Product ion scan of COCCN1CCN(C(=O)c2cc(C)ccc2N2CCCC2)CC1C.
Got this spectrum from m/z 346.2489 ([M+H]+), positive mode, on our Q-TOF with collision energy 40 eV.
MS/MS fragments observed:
	128.063:2 [C10H8+]
	143.087:3 [C11H11+]
	154.066:5 [C11H8N+]
	155.074:17 [C11H9N+]
	170.097:56 [C12H12N+]
	188.108:100 [C12H14NO+]
CCS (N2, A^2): 188.3
